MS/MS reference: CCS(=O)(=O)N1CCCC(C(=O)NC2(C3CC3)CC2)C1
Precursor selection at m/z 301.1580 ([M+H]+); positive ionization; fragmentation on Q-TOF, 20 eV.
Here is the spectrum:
abundant [over 30%]: 98.0968 [C6H12N+] 176.0744 [C7H14NO2S+] 301.1582 [C14H25N2O3S+] | less abundant [5 to 30%]: 204.0690 [C8H14NO3S+] | low abundance [up to 5%]: 178.0709
Ion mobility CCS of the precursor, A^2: 164.6
